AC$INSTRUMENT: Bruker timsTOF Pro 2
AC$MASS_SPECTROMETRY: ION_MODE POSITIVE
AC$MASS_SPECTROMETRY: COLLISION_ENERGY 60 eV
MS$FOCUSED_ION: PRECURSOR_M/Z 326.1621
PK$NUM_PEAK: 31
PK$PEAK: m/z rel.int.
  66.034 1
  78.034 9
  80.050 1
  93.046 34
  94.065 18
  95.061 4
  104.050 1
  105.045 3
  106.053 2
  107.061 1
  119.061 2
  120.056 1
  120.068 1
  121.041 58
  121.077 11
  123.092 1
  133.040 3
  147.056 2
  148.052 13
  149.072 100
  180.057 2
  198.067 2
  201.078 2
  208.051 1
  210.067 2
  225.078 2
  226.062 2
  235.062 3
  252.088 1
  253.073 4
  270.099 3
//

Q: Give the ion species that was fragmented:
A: [M+H]+
Q: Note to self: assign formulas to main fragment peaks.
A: 149.072 C8H9N2O+, 121.041 C6H5N2O+, 93.046 C5H5N2+
Q: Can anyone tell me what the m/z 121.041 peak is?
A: C6H5N2O+
Q: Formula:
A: C17H19N5O2
Q: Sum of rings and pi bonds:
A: 11
Q: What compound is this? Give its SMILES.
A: c1cc(C(=O)Nc2ccc3[nH]c(=O)[nH]c3c2)cnc1N(CC)CC
